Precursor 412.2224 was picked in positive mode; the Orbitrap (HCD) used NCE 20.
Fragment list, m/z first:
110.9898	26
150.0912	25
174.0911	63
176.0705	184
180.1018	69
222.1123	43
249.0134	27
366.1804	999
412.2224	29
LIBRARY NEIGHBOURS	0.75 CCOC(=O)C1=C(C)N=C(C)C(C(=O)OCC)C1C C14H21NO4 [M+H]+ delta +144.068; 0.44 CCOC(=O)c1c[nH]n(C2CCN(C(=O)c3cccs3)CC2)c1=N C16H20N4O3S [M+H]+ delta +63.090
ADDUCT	[M+H]+
FORMULA	C23H29N3O4
NEUTRAL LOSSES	C2H6O (ethanol) to 366.1804
RDBE	11
CLASS	Organoheterocyclic compounds / Indoles and derivatives
NAME	ETHYL 5-(2-{[2-(5-METHOXY-1H-INDOL-3-YL)ETHYL]CARBAMOYL}ETHYL)-2,4-DIMETHYL-1H-PYRROLE-3-CARBOXYLATE
SMILES	C(CC(=O)NCCc1c[nH]c2ccc(OC)cc12)c1[nH]c(C)c(C(=O)OCC)c1C
